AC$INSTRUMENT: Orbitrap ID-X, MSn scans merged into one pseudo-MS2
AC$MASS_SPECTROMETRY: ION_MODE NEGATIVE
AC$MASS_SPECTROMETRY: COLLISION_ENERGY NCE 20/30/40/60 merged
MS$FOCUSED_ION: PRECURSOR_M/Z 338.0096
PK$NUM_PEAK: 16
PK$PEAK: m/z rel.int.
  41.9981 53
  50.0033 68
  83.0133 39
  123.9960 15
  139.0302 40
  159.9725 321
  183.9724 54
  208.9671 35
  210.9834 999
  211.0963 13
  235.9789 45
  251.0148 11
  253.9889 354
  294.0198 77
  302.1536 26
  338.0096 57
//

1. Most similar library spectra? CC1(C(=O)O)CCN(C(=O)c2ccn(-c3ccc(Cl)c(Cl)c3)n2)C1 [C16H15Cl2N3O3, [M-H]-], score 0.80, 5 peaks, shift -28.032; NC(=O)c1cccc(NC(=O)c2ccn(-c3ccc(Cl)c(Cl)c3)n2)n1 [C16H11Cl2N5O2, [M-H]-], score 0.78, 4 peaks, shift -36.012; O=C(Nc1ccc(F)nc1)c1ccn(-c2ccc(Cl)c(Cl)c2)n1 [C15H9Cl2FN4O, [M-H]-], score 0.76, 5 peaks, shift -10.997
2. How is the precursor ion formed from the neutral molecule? [M-H]-
3. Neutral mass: 339.0177
4. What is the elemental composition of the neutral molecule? C14H11Cl2N3O3
5. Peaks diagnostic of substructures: 41.9981 = cyanate
6. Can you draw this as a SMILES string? O=C1CC(NC(=O)c2cn(-c3ccc(Cl)c(Cl)c3)cn2)CO1
